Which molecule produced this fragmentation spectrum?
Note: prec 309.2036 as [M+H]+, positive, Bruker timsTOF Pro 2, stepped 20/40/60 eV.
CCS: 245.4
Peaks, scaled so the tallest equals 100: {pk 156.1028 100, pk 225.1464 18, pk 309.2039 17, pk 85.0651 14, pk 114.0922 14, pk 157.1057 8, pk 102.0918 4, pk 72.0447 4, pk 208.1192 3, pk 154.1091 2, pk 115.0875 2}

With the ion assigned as [M+H]+, the free molecule has mass 309.2036 - 1.0073 = 308.1963.
Got 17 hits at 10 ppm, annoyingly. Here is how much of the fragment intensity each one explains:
C14H24N6O2 +0.8 ppm, 95%
C11H25FN6O3 -2.9 ppm, 81%
C12H29N4O3P -4.6 ppm, 95%
C14H29FN2O2S +9.6 ppm, 87%
Parsimony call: C14H24N6O2 (+0.8 ppm, RDBE 6) beats C12H29N4O3P, which covers the fragments equally but needs more heteroatom kinds.
Interpretation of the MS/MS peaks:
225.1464 C9H17N6O+, loss of C5H8O
156.1028 C8H14NO2+, loss of C6H11N5
114.0922 C6H12NO+, loss of C8H13N5O
102.0918 C5H12NO+, loss of C9H13N5O
85.0651 C5H9O+, loss of C9H16N6O
Give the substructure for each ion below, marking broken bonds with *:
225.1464 *NCCC(=O)NC(C)c1nnnn1C1CC1
156.1028 *C(=O)CCNC(=O)CC(C)C
114.0922 *CNC(=O)CC(C)C
102.0918 *NC(=O)CC(C)C
Result: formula C14H24N6O2, SMILES CC(C)CC(=O)NCCC(=O)NC(C)c1nnnn1C1CC1
